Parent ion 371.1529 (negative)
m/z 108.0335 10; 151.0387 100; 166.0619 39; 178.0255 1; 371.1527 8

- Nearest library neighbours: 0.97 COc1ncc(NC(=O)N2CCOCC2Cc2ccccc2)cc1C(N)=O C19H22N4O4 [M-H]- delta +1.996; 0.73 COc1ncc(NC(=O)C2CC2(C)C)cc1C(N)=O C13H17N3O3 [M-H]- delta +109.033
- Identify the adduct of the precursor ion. [M-H]-
- Proposed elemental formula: C19H21FN4O3
- Which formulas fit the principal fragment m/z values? 166.0619 C7H8N3O2-; 108.0335 C5H4N2O-
- RDBE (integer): 11
- Key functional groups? amide, methoxy, urea, benzene ring, pyridine, pyrrolidine, aryl fluoride
- Output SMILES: COc1ncc(NC(=O)N2CCCC2Cc2cccc(F)c2)cc1C(N)=O
- Instrument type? Bruker timsTOF Pro 2
- Which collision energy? stepped 20/40/60 eV
- Collision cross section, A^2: 196.0
